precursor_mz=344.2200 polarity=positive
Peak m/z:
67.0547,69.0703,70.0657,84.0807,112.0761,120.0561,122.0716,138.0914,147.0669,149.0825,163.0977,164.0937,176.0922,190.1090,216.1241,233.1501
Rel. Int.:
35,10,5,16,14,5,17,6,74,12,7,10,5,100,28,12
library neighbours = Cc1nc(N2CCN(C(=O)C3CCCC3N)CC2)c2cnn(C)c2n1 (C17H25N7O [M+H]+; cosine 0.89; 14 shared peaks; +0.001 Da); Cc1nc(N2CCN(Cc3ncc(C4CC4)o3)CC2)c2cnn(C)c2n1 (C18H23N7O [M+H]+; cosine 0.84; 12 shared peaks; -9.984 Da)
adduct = [M+H]+
formula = C17H25N7O
fragments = 233.1501 C11H17N6+; 216.1241 C11H14N5+; 190.1090 C9H12N5+; 149.0825 C7H9N4+; 147.0669 C7H7N4+; 112.0761 C6H10NO+; 84.0807 C5H10N+; 67.0547 C5H7+
smiles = Cc1nc(N2CCN(C(=O)C3CCC(N)C3)CC2)c2cnn(C)c2n1
instrument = Bruker timsTOF Pro 2
collision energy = 60 eV
ccs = 184.2
